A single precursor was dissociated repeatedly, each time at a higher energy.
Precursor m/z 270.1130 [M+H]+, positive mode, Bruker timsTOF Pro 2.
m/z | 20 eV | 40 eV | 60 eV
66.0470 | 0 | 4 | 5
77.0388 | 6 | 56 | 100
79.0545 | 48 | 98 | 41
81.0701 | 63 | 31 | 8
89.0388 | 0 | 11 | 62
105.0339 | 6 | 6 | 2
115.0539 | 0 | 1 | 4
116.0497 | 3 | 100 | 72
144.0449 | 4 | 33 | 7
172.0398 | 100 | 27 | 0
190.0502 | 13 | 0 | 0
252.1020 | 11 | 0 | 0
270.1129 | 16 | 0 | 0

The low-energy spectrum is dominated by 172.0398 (C10H6NO2+), the high-energy spectrum by 77.0388 (C6H5+).
Fragments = 252.1020 C16H14NO2+; 190.0502 C10H8NO3+; 172.0398 C10H6NO2+; 144.0449 C9H6NO+; 116.0497 C8H6N+; 89.0388 C7H5+; 81.0701 C6H9+; 79.0545 C6H7+
Formula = C16H15NO3
Smiles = C1(C2(OC(=O)c3coc(-c4ccccc4)n3)CC2)CC1
